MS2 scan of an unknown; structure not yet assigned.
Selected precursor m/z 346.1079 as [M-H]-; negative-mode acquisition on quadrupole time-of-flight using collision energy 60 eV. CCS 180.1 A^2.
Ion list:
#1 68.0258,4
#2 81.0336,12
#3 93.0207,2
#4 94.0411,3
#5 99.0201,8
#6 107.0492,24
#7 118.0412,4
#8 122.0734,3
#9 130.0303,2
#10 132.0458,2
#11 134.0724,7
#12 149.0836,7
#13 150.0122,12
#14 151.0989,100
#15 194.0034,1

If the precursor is [M-H]-, then M = 346.1079 + 1.0073 = 347.1152 Da.
formula_candidates=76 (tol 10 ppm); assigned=C16H18ClN5O2; error=+0.8 ppm; rdbe=10
Assigned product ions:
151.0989 C7H11N4-, loss of C9H6ClNO2
150.0122 C8H5ClN-, loss of C8H12N4O2
149.0836 C7H9N4-, loss of C9H8ClNO2
134.0724 C7H8N3-, loss of C9H9ClN2O2
107.0492 C7H7O-, loss of C9H10ClN5O
99.0201 C3H3N2O2-, loss of C13H14ClN3
81.0336 C5H5O-, loss of C11H12ClN5O
Assigned: 3-chloro-N-{2-oxo-2-[2-(1H-1,2,4-triazol-3-yl)piperidin-1-yl]ethyl}benzamide / C16H18ClN5O2 / O=C(NCC(=O)N1CCCCC1c1nc[nH]n1)c1cccc(Cl)c1
